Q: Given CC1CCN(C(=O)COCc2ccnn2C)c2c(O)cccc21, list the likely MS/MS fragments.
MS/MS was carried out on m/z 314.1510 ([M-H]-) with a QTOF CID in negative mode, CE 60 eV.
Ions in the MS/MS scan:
m/z | intensité | attribution
81.0468 | 4.0 | C4H5N2-
120.0450 | 6.6 | C7H6NO-
128.0501 | 2.7 | C9H6N-
132.0454 | 11.9 | C8H6NO-
134.0612 | 100.0 | C8H8NO-
142.0658 | 4.4 | C10H8N-
144.0453 | 4.4 | C9H6NO-
146.0613 | 4.3 | C9H8NO-
158.0609 | 6.5 | C10H8NO-
160.0775 | 9.7 | C10H10NO-
162.0929 | 58.4 | C10H12NO-
